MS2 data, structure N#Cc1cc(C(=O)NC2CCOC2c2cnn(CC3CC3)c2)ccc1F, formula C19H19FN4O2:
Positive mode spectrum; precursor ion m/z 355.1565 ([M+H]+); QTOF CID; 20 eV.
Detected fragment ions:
strong (>30%): 233.073 355.157
medium (5-30%): 123.092 148.020 191.119 283.099 301.110 337.147
